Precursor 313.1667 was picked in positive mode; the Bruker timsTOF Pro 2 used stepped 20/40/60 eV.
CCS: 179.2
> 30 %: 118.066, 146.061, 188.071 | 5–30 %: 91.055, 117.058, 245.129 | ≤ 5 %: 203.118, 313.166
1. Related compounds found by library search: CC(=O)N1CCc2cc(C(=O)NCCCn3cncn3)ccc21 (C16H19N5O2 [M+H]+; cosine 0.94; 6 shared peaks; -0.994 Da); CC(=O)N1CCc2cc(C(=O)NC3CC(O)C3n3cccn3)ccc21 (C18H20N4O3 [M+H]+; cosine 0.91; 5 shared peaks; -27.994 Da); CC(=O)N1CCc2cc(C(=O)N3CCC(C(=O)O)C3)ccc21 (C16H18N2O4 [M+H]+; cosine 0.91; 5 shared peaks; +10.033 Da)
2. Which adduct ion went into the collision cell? [M+H]+
3. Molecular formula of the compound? C17H20N4O2
4. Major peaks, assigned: 245.129 C14H17N2O2+; 188.071 C11H10NO2+; 146.061 C9H8NO+; 118.066 C8H8N+; 117.058 C8H7N+; 91.055 C7H7+
5. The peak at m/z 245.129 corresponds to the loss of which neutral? C3H4N2
6. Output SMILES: c1cc(C(=O)NC(C)Cn2cccn2)cc2c1N(C(C)=O)CC2
7. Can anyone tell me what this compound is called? 1-acetyl-N-[1-(1H-pyrazol-1-yl)propan-2-yl]-2,3-dihydro-1H-indole-5-carboxamide
